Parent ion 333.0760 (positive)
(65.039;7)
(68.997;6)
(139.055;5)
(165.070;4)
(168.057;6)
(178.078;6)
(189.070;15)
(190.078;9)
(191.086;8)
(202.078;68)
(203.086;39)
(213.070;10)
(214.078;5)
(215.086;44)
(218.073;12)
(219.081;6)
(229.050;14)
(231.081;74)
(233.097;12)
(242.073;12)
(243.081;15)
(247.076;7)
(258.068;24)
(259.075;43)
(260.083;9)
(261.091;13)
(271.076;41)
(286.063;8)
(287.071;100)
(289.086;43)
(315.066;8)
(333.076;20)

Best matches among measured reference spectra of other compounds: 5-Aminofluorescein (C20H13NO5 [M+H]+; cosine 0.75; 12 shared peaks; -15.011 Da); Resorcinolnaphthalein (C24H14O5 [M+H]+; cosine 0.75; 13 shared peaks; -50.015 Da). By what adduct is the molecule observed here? [M+H]+. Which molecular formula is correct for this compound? C20H12O5. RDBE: 15. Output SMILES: O=C1OC2(c3ccc(O)cc3Oc3cc(O)ccc32)c2ccccc21. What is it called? fluorescein. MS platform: Orbitrap ID-X. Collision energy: 75% (normalized).
